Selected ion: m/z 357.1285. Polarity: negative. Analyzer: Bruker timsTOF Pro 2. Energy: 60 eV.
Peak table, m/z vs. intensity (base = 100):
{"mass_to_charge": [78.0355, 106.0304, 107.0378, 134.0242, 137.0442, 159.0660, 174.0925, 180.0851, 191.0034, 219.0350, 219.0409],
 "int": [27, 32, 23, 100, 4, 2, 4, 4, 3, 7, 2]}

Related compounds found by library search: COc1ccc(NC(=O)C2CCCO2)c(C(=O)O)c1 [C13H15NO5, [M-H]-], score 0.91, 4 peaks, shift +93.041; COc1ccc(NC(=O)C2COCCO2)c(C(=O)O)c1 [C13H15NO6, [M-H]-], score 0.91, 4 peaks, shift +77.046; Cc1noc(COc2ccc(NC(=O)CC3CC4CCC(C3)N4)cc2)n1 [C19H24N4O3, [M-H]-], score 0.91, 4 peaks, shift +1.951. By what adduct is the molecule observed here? [M-H]-. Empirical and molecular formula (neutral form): C19H22N2O3S. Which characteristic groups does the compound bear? amide, methoxy, benzene ring, thiophene. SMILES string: COc1ccc(NC(=O)CN(C)C(=O)c2csc3c2CCCC3)cc1.
